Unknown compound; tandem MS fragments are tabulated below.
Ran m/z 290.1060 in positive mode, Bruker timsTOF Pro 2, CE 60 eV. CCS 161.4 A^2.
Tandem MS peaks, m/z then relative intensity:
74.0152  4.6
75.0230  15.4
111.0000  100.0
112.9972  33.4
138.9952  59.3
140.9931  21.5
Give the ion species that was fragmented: [M+H]+
Neutral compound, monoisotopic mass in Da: 289.0982
Precursor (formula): C15H17ClN3O+
Which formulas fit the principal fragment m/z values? 138.9952 C7H4ClO+; 111.0000 C6H4Cl+; 75.0230 C6H3+; 74.0152 C6H2+
Looking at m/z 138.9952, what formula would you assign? C7H4ClO+
What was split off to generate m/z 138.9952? C8H13N3
Formula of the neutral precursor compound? C15H16ClN3O
What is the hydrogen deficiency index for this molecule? 9
Structural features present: amide; benzene ring; piperidine; imidazole; aryl chloride
Q: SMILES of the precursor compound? C(=O)(c1ccccc1Cl)N1CCCC(n2ccnc2)C1
